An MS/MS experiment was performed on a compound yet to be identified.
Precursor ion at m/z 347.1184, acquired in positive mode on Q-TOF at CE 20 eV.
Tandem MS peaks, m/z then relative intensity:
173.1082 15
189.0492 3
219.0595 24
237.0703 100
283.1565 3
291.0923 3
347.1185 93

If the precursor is [M+H]+, then M = 347.1184 - 1.0073 = 346.1111 Da.
88 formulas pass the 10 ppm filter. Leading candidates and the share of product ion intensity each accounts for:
C9H24ClN6O2PS +1.1 ppm, 100%
C14H23N2O4PS -1.4 ppm, 100%
C8H20ClFN8O2S +2.5 ppm, 100%
C22H19O2P -3.3 ppm, 98%
C16H18N4O3S +3.4 ppm, 100%
Tie-break: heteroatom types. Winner C16H18N4O3S (+3.4 ppm, RDBE 10); runner-up C14H23N2O4PS needs more element kinds.
Explaining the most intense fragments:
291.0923 C13H15N4O2S+, loss of C3H4O
237.0703 C11H13N2O2S+, loss of C5H6N2O
219.0595 C11H11N2OS+, loss of C5H8N2O2
173.1082 C11H13N2+, loss of C5H6N2O3S
Best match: CCc1nc(CS(=O)(=O)c2nccn2-c2cccc(C)c2C)no1 [C16H18N4O3S]
